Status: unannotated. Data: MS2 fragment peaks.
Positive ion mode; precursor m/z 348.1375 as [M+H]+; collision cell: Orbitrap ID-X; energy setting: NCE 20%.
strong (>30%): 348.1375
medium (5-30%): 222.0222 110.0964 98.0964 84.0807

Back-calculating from [M+H]+, 348.1375 - 1.0073 yields a neutral mass of 347.1302 Da.
Formula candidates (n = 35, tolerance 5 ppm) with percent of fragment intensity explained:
C15H23F2N3S2 +0.2 ppm, 100%
C17H21N3O3S -0.4 ppm, 100%
C11H20F3N3O6 -0.6 ppm, 100%
C15H15F2N7O -1.1 ppm, 100%
Fragments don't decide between C17H21N3O3S and C15H23F2N3S2 here. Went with C17H21N3O3S (-0.4 ppm, RDBE 9).
Peak-by-peak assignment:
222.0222 C10H8NO3S+, loss of C7H14N2
110.0964 C7H12N+, loss of C10H10N2O3S
98.0964 C6H12N+, loss of C11H10N2O3S
84.0807 C5H10N+, loss of C12H12N2O3S
Annotated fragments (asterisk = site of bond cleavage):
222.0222 *S(=O)(=O)c1ccc(-c2coc(C)n2)cc1
110.0964 *CC(C*)N1CCCC1
84.0807 *C(*)N1CCCC1
Assigned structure Cc1nc(-c2ccc(S(=O)(=O)N3CC(N4CCCC4)C3)cc2)co1; molecular formula C17H21N3O3S.
